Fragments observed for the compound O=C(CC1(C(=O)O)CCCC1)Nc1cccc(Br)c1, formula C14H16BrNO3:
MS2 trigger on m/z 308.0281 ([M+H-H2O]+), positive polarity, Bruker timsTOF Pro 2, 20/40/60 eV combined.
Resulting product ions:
- s [> 30 %]: 308.029	280.033	169.961	154.950
- m [5–30 %]: 197.955	238.024	83.086	91.042
CCS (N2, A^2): 163.0
